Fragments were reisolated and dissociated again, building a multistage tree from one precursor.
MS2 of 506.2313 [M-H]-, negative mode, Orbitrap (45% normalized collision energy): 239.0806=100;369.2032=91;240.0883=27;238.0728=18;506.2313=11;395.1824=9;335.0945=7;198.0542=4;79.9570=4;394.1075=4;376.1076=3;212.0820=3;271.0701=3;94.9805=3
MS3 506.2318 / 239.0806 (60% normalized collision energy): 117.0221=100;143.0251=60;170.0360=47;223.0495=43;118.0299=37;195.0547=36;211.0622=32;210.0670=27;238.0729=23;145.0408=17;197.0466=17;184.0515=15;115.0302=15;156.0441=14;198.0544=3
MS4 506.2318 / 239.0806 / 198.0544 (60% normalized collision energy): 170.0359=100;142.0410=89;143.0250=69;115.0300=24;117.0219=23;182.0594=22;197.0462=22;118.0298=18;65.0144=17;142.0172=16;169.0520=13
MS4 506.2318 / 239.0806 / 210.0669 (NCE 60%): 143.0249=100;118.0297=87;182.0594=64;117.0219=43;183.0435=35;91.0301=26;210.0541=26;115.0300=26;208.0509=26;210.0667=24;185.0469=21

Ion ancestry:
C26H29FN7O3-, minus C14H20FN2O2 gives C12H9N5O-, minus C2H3N gives C10H6N4O-
C26H29FN7O3-, minus C14H20FN2O2 gives C12H9N5O-, minus HN2 gives C12H8N3O-
- What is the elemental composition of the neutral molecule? C26H30FN7O3
- Structure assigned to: barasertib-HQPA
- Structure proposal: CCN(CCO)CCCOc1ccc2c(Nc3cc(CC(=O)Nc4cccc(F)c4)[nH]n3)ncnc2c1
